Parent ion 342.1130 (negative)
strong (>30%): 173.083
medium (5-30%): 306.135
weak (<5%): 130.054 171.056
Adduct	[M+Cl]-
Formula	C17H17N5O
Smiles	Cc1cn(-c2ccc(NC(=O)Nc3ccccc3C)cc2)nn1
Name	DDX3-IN-1
Instrument	Orbitrap ID-X
Collision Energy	NCE 20%
